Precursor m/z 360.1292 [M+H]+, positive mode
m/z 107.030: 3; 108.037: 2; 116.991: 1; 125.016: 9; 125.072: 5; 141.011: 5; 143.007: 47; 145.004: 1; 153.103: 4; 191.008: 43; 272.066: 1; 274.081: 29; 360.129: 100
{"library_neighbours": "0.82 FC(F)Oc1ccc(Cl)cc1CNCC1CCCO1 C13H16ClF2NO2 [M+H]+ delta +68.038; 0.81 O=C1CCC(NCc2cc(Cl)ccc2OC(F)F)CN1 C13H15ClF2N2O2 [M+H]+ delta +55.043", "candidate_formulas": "C18H24Cl2FNO (+0.1 ppm), C9H20ClF2N9S (+0.1 ppm), C16H20ClF2N3O2 (+2.0 ppm); 80 CHNOPSFCl formulas within 10 ppm", "formula": "C16H20ClF2N3O2", "fragments": "274.081 C13H15ClF2NO+; 191.008 C8H6ClF2O+", "smiles": "O=C1NCCN1C1CCN(Cc2cc(Cl)ccc2OC(F)F)CC1", "instrument": "Bruker timsTOF Pro 2", "collision_energy": "20/40/60 eV combined", "ccs": "177.6"}
